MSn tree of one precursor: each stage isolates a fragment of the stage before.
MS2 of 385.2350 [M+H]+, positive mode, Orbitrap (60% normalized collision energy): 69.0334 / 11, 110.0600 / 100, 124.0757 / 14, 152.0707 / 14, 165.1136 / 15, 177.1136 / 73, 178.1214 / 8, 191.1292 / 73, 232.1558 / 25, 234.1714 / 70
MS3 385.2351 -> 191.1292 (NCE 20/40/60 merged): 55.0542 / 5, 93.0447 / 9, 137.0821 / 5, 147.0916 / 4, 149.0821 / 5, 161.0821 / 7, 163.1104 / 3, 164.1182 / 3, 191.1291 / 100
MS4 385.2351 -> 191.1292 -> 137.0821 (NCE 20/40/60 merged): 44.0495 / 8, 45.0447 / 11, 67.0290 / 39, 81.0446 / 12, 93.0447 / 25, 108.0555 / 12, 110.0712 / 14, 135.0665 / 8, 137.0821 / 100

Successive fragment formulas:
C20H29N6O2+ -(C10H14N2O2)-> C10H15N4+ -(C4H6)-> C6H9N4+
{"formula": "C20H28N6O2", "smiles": "C1CN(C2=CC3=NC(CC)CN3C=N2)CCN1C(=O)CCc1c(C)noc1C", "name": "3-(3,5-DIMETHYL-1,2-OXAZOL-4-YL)-1-(4-{2-ETHYL-2H,3H-IMIDAZO[1,2-C]PYRIMIDIN-7-YL}PIPERAZIN-1-YL)PROPAN-1-ONE"}
